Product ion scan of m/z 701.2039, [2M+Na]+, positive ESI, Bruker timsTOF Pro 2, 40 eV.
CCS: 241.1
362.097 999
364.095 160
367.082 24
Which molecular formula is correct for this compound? C15H21N3O2S2. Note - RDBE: 7.
